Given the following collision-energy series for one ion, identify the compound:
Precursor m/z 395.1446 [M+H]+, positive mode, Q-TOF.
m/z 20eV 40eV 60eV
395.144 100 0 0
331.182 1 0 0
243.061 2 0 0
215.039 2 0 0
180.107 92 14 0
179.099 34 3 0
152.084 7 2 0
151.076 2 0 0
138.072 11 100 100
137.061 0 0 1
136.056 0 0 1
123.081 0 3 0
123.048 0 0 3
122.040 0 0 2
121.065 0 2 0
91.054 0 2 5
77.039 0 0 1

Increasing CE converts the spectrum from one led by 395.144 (C19H24FN2O4S+) to one led by 138.072 (C8H9FN+).
Neutral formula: C19H23FN2O4S
Structure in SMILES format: COc1cc(S(=O)(=O)N2CCN(c3ccc(F)cc3)CC2)c(OC)cc1C
